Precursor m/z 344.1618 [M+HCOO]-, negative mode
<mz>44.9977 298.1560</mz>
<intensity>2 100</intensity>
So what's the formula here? C17H21N3O2
How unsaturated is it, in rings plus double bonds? 9
What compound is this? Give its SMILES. c1cc(OC)ccc1CC(C)C(=O)Nc1cc(C2CC2)[nH]n1
Which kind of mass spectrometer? Orbitrap ID-X
CE: NCE 15%
